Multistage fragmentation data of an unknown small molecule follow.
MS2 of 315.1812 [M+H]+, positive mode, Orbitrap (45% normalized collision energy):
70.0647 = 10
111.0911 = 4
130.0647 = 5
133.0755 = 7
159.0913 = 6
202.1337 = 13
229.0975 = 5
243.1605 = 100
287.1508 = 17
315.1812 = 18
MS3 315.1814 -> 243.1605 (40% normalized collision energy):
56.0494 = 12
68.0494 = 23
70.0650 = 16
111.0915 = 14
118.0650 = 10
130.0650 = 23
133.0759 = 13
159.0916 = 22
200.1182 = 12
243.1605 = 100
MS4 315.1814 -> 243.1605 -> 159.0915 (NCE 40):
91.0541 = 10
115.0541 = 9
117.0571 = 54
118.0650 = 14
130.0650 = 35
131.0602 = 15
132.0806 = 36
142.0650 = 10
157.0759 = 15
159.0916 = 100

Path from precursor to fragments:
C17H23N4O2+ -(C3H4O2)-> C14H19N4+ -(C4H8N2)-> C10H11N2+
1. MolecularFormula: C17H22N4O2
2. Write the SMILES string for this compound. CCOC(=O)N1CCN(c2cc(C)nn2-c2ccccc2)CC1
